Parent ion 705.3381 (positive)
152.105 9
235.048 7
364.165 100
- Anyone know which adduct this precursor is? [2M+Na]+
- Give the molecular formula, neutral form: C19H23N3O3
- Can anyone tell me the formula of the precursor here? C38H46N6NaO6+
- Which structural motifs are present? alcohol, urea, benzene ring, pyridine
- Annotation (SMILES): CN(CC1(O)CCCC1)C(=O)Nc1cccc(Oc2ccccc2)n1
- Which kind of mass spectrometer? Bruker timsTOF Pro 2
- Energy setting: 40 eV
- CCS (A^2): 261.8
